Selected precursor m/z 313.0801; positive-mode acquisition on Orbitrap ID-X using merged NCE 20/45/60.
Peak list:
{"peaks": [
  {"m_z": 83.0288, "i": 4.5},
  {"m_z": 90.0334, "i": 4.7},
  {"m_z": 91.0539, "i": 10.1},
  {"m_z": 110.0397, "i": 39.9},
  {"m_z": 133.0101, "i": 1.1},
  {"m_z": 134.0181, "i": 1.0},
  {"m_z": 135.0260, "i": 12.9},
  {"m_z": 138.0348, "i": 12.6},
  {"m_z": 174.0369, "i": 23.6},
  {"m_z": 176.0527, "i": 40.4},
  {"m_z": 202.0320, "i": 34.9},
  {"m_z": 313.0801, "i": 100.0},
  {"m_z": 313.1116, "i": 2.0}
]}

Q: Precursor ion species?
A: [M+H]+
Q: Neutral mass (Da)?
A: 312.0733
Q: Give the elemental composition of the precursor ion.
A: C17H14FN2OS+
Q: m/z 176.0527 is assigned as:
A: C10H10NS+
Q: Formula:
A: C17H13FN2OS
Q: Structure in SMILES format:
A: Cc1nc(-c2ccc(C(=O)Nc3ccccc3F)cc2)cs1
